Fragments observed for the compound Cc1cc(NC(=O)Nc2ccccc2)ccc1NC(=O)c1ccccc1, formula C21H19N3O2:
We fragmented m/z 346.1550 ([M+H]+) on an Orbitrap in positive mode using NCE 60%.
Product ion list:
ms2 = [
    (53.038, 2),
    (77.038, 4, "C6H5+"),
    (94.065, 73, "C6H8N+"),
    (95.049, 22),
    (105.033, 100, "C7H5O+"),
    (106.065, 21, "C7H8N+"),
    (121.076, 12, "C7H9N2+"),
    (147.055, 6, "C8H7N2O+"),
    (161.070, 2, "C9H9N2O+"),
    (227.118, 3, "C14H15N2O+"),
    (253.097, 3, "C15H13N2O2+")
]
